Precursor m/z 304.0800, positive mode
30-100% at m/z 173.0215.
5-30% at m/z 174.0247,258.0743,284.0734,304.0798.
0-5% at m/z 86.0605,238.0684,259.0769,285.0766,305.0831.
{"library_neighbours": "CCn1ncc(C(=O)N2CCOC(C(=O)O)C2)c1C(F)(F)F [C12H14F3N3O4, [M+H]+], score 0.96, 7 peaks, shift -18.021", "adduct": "[M+H]+", "formula": "C13H12F3NO4", "neutral_losses": "FH (hydrogen fluoride) to 284.0734, CH2O2 (formic acid (or H2O + CO)) to 258.0743", "smiles": "O=C(O)C1CN(C(=O)c2ccccc2C(F)(F)F)CCO1", "instrument": "Bruker timsTOF Pro 2", "collision_energy": "20 eV"}
